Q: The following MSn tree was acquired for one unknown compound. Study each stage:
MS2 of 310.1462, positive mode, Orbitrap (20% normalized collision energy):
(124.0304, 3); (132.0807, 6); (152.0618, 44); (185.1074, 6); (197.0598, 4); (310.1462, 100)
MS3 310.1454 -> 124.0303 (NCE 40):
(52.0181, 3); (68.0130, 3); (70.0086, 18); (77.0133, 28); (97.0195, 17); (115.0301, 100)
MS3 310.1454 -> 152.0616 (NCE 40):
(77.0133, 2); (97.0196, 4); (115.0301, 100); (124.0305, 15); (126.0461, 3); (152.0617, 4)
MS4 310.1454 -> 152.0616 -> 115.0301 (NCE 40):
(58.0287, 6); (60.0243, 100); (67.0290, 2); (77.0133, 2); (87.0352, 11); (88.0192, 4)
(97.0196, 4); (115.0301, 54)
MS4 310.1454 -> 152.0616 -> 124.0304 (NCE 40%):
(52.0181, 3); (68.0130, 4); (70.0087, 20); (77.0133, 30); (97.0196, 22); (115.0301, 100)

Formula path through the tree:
C17H17FN5+ -(C12H14N2)-> C5H3FN3+
C17H17FN5+ -(C10H10N2)-> C7H7FN3+ -(C2H4)-> C5H3FN3+
Adduct: [M+H]+
Formula: C17H16FN5
Smiles: Fc1cnc(N2CC(n3c(C4CC4)nc4ccccc43)C2)nc1
